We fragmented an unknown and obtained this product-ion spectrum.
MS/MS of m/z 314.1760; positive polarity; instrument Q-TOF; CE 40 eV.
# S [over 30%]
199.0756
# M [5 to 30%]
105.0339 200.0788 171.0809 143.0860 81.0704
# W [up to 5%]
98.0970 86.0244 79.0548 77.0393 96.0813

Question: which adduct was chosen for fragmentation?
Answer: [M+H]+
Question: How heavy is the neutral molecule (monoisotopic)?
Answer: 313.1678
Question: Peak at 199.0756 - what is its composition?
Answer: C13H11O2+
Question: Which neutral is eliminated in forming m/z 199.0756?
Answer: C6H13NO
Question: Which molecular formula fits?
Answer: C19H23NO3
Question: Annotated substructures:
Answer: amide, alcohol, benzene ring, pyrrolidine, furan
Question: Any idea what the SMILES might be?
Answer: Cc1oc(-c2ccccc2)c(C(=O)N2CC(O)C(C)(C)C2)c1C
